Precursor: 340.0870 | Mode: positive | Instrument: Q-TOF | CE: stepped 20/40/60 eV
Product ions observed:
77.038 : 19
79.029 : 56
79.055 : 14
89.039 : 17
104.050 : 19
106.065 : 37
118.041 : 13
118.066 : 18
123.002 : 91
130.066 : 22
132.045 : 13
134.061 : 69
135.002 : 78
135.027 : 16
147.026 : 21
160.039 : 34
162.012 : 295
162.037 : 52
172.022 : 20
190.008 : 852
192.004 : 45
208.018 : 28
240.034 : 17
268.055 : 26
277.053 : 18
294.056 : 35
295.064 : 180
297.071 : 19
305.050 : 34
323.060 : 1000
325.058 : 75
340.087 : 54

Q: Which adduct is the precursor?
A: [M+H]+
Q: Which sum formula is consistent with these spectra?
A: C16H13N5O2S
Q: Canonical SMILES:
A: Cc1ccc(C(N)=O)cc1NC(=O)c1csc(-c2cnccn2)n1
